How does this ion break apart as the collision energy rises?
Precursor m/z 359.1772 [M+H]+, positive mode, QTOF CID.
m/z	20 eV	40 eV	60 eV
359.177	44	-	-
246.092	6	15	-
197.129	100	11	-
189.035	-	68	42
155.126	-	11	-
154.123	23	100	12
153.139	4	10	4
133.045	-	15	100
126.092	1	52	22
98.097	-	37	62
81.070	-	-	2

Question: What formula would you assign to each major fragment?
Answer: 246.092 C14H13FNO2+, 189.035 C11H6FO2+, 154.123 C9H16NO+, 133.045 C9H6F+, 126.092 C7H12NO+, 98.097 C6H12N+
Question: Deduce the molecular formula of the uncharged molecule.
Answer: C20H23FN2O3
Question: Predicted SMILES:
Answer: O=C(NCCCN1CCCCCC1=O)c1ccc(-c2ccc(F)cc2)o1
